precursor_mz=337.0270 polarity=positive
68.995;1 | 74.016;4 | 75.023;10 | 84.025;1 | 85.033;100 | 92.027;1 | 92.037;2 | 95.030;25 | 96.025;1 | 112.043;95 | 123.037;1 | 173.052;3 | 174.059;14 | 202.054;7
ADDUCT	[M+H]+
CANDIDATE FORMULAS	C12H8F4N2O3S (+1.6 ppm), C9H9F5N2O4S (-1.8 ppm), C8H7F3N8S2 (+3.0 ppm), C12H6ClFN6O3 (+6.9 ppm), C14H15ClF2OS2 (-7.0 ppm); 122 CHNOPSFCl formulas within 10 ppm
FORMULA	C12H8F4N2O3S
FRAGMENTS	112.043 C5H5FN2+, 75.023 C6H3+
SMILES	O=S(=O)(Nc1ncccc1F)c1cccc(OC(F)(F)F)c1
INSTRUMENT	Bruker timsTOF Pro 2
COLLISION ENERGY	60 eV
CCS	165.5
